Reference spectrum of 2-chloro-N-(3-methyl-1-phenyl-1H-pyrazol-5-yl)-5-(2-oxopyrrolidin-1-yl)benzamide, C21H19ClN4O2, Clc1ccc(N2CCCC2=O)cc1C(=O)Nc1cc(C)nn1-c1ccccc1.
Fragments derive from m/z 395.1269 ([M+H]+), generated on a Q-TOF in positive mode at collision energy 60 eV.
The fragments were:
115.055[0.09]
116.058[0.05]
117.058[0.13]
126.011[0.05]
130.066[0.21]
131.073[0.16]
138.011[0.23]
139.020[0.11]
166.006[0.36]
166.042[0.05]
194.037[1.00]
222.032[0.31]
